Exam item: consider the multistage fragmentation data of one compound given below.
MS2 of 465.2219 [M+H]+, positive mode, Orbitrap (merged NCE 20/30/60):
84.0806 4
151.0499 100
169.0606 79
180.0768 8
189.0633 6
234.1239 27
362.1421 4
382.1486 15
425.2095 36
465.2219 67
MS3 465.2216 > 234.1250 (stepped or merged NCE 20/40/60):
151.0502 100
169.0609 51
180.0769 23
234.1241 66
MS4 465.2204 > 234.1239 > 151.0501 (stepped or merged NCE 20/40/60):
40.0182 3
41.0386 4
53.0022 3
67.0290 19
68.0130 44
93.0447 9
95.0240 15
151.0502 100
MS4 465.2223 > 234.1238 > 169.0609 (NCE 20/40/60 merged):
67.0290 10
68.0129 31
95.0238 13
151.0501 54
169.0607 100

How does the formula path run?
C22H28F3N6O2+ -(C10H12F3N3)-> C12H16N3O2+ -(C5H9N)-> C7H7N2O2+
Determine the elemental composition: C22H27F3N6O2. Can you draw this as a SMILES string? O=C(c1cc2n(n1)CCCO2)N1CCC(N2CCN(c3ccc(C(F)(F)F)cn3)CC2)CC1.
